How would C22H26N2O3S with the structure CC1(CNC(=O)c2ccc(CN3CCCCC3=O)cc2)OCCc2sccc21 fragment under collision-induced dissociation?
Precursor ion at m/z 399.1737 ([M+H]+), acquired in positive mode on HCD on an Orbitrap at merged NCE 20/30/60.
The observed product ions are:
moderate [5 to 30%]: 91.054 111.026 149.042 166.069 188.107 233.129 399.174. major [over 30%]: 216.102.
